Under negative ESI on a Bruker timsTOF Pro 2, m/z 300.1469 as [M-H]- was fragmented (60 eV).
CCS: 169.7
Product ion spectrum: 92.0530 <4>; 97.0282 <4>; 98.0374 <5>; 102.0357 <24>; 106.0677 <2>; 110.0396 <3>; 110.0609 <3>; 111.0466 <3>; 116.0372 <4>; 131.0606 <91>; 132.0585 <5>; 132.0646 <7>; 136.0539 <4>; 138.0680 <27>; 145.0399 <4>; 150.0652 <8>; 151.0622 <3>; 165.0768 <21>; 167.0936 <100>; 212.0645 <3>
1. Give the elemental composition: C15H19N5O2
2. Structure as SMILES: C1CC(c2nc(=O)[nH][nH]2)CN(C(=O)c2ccccc2NC)C1
